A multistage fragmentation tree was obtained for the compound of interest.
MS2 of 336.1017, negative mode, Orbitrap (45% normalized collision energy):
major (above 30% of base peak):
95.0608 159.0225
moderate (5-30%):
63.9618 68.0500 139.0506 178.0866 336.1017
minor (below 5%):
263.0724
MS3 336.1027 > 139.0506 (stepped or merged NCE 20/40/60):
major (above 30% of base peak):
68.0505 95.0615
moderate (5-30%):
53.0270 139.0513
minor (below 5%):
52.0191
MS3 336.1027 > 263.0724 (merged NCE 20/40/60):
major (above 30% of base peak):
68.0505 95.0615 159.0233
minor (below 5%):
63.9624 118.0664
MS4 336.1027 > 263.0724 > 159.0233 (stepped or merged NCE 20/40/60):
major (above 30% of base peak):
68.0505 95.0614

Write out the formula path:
C15H18N3O4S- -(C3H5O2)-> C12H13N3O2S- -(C7H6N)-> C5H7N2O2S-
What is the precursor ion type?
[M-H]-
Formula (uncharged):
C15H19N3O4S
Elucidated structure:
Cc1cnn(C)c1S(=O)(=O)Nc1ccc(CCCC(=O)O)cc1
